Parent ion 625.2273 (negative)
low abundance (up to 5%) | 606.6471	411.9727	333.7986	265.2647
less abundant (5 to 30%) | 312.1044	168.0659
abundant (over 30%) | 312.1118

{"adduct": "[2M-H]-", "formula": "C15H15N5O3", "smiles": "Cc1cc(NC(=O)CCn2c(=O)[nH]c(=O)c3ccccc32)[nH]n1", "instrument": "Bruker timsTOF Pro 2", "collision_energy": "20 eV", "ccs": "283.4"}
